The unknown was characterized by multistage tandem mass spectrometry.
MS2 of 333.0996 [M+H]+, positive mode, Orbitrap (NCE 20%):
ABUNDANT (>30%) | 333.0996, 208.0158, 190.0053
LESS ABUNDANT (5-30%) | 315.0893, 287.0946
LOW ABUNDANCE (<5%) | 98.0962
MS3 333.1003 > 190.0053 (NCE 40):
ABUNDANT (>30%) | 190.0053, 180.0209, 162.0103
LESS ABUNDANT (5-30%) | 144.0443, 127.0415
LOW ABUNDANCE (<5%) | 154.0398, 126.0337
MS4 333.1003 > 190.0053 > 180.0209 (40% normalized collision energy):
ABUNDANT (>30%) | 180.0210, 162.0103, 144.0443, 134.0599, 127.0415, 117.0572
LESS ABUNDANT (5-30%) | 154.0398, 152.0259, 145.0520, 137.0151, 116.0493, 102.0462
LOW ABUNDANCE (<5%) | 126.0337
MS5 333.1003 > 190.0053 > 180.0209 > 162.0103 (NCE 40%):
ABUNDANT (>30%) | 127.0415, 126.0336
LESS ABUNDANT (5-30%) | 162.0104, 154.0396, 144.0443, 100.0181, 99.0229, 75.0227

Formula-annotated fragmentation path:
C17H18ClN2O3+ -(C7H13NO2)-> C10H5ClNO+
Suggest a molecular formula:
C17H17ClN2O3
What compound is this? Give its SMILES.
c1(Cl)ccc(C(=O)N2CCCC(C)(C(=O)O)C2)c2ncccc12
